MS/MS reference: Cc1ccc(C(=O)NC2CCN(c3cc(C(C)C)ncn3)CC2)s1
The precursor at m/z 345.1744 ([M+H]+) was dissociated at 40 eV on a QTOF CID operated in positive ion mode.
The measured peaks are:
-----
125.006=100
138.103=3
150.103=37
176.119=5
204.150=24
208.080=2
329.144=2
330.151=2
345.176=14
-----
Ion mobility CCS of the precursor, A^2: 190.8
